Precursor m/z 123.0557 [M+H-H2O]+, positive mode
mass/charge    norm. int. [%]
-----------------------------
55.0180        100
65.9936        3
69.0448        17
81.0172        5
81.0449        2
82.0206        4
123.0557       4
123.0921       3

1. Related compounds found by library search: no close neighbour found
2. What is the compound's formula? C6H8N2O2
3. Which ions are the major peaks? 69.0448 C3H5N2+; 55.0180 C3H3O+
4. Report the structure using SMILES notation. O=C(O)CCn1cccn1
5. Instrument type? Orbitrap ID-X
6. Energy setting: NCE 30
